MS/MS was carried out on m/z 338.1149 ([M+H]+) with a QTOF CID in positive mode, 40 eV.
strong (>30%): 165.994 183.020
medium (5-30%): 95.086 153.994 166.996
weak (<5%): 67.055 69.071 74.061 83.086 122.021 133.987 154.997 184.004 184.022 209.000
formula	C13H18F3N3O2S
smiles	CC1(C)CC(NC(=O)NCc2nc(C(F)(F)F)cs2)CCO1
